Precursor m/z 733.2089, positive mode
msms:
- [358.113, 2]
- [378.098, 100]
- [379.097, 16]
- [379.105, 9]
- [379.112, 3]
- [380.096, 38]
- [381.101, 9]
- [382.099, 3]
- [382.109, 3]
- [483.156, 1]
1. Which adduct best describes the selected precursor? [2M+Na]+
2. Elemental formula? C19H18ClN3O2
3. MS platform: Bruker timsTOF Pro 2
4. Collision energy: 40 eV
5. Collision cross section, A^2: 258.4
